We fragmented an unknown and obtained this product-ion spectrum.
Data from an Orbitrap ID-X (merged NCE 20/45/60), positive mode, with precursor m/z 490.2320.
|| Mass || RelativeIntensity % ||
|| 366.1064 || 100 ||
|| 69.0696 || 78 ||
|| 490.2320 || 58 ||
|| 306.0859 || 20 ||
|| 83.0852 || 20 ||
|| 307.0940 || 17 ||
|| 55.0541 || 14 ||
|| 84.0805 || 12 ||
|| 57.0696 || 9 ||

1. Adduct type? [M+H]+
2. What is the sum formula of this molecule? C26H30F3N3O3
3. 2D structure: CC1CC(n2c(Nc3ccc(OC(F)(F)F)cc3)nc3cc(CCC(=O)O)ccc32)CC(C)(C)C1
